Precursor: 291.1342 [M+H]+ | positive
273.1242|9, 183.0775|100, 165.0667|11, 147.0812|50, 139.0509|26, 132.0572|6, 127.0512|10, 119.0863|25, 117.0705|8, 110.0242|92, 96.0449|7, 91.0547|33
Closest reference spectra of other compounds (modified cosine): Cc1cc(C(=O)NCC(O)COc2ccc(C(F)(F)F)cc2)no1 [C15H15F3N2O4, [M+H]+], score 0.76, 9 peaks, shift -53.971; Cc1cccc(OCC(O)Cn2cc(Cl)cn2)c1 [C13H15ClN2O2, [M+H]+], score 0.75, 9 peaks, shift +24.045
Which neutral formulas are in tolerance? C15H18N2O4 (+0.9 ppm), C8H18N8O2S (-1.4 ppm), C12H19FN2O5 (-3.0 ppm), C14H23ClO4 (-5.4 ppm), C10H18F4N2O3 (+5.4 ppm); 28 CHNOPSFCl formulas within 10 ppm
Elemental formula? C15H18N2O4
Report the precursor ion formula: C15H19N2O4+
Can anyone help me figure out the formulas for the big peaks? 183.0775 C8H11N2O3+, 147.0812 C10H11O+, 139.0509 C6H7N2O2+, 110.0242 C5H4NO2+, 91.0547 C7H7+
Identify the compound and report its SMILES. Cc1cccc(OCC(O)CNC(=O)c2cc(C)on2)c1
Instrument: Bruker timsTOF Pro 2
Energy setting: stepped 20/40/60 eV
CCS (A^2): 171.5
